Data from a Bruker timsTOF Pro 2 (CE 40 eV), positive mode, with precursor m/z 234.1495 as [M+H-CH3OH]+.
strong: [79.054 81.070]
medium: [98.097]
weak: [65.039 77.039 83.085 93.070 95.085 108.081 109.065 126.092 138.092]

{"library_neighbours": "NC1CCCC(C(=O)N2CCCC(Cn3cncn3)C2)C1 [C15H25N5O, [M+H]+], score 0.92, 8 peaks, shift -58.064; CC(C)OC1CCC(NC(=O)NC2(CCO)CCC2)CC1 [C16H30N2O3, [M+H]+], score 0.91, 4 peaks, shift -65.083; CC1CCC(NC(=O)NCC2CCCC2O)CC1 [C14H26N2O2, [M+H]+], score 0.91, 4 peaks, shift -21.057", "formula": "C15H23NO3", "fragments": "98.097 C6H12N+; 81.070 C6H9+; 79.054 C6H7+; 77.039 C6H5+", "smiles": "COC(=O)C1(CNC(=O)C2CC=CCC2)CCCC1", "name": "methyl 1-{[(cyclohex-3-en-1-yl)formamido]methyl}cyclopentane-1-carboxylate"}
